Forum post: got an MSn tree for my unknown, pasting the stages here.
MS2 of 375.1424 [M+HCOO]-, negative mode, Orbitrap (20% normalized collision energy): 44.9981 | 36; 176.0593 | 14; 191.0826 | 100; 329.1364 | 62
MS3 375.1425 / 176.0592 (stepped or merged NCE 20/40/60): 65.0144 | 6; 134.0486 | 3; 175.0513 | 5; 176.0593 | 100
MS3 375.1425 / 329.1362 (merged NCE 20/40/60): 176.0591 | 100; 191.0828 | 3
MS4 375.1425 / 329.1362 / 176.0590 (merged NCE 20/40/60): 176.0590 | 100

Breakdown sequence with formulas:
C16H19N6O5-, minus C7H11N4O3 gives C9H8N2O2-
C16H19N6O5-, minus CH2O2 gives C15H17N6O3-, minus C6H9N4O gives C9H8N2O2-
{"formula": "C15H18N6O3", "smiles": "COc1cc2c(cc1NC(=O)NCc1cnn(C)n1)NC(=O)CC2"}
